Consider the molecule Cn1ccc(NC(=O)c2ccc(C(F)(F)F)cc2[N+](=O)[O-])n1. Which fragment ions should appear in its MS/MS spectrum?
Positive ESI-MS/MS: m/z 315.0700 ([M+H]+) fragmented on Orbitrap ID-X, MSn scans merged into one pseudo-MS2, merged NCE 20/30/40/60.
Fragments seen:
42.0338 28
52.0181 57
54.0337 46
69.0446 45
75.0036 73
96.0554 241
97.0632 999
104.0125 51
126.0142 47
173.0196 28
212.0431 37
218.0061 124
315.0703 130
